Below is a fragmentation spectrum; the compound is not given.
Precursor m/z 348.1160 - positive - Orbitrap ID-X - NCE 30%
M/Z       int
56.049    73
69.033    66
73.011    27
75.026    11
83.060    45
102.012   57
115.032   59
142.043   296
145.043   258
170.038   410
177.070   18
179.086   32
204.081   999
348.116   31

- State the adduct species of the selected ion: [M+H]+
- Candidate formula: C20H17N3OS
- Give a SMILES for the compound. CCC1SC(NN=Cc2c3ccccc3cc3ccccc23)=NC1=O
